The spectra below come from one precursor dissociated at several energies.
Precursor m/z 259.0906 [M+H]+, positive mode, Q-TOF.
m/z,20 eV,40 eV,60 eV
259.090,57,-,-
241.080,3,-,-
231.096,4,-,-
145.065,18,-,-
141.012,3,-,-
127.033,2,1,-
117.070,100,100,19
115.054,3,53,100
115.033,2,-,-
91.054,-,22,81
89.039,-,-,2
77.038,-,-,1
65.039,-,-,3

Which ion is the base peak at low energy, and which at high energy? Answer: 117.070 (C9H9+) and 115.054 (C9H7+), respectively.
Determine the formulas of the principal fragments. 145.065 C10H9O+; 117.070 C9H9+; 115.054 C9H7+; 91.054 C7H7+. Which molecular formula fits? C14H14N2OS. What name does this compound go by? N-(4-methyl-1,3-thiazol-2-yl)-1-phenylcyclopropane-1-carboxamide. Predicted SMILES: Cc1csc(NC(=O)C2(c3ccccc3)CC2)n1.
